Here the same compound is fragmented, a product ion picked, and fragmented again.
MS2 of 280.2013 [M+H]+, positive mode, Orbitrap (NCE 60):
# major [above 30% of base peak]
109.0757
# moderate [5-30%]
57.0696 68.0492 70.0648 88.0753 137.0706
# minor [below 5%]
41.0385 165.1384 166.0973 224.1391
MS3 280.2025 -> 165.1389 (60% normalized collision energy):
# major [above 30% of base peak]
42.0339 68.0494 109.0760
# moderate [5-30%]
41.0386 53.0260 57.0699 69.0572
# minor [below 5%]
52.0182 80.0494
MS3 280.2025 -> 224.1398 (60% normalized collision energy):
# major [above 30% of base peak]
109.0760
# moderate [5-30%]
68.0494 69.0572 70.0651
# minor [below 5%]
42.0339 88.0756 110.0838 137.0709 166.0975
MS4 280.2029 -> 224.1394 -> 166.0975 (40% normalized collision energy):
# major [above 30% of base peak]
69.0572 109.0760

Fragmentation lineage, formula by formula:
C15H26N3O2+ -(C5H9NO2)-> C10H17N2+
C15H26N3O2+ -(C4H8)-> C11H18N3O2+ -(C3H6O)-> C8H12N3O+
Formula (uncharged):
C15H25N3O2
Best-matching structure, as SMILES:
Cc1nn(CC(C)C)c(C)c1CC(=O)N1CC(C)(O)C1
